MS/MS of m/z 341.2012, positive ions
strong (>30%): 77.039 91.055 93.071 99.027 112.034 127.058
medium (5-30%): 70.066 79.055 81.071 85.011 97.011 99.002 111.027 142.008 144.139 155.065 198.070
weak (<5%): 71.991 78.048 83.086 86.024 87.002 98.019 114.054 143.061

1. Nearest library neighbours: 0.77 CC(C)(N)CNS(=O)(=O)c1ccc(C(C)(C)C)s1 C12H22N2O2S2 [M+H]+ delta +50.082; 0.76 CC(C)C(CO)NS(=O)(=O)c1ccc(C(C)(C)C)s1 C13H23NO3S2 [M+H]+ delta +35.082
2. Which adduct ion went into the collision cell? [M+H]+
3. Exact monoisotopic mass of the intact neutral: 340.1933
4. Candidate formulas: C16H28N4O2S (+1.8 ppm), C11H29ClN8S (+4.4 ppm), C12H24N10S (+9.7 ppm), C16H33FO2S2 (+9.8 ppm); 35 CHNOPSFCl formulas within 10 ppm
5. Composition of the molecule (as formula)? C16H28N4O2S
6. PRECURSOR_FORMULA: C16H29N4O2S+
7. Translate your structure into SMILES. CC(C)COC1CCN(C(=O)NCc2nnc(C(C)(C)C)s2)C1
8. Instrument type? Bruker timsTOF Pro 2
9. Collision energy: 60 eV
10. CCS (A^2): 190.3
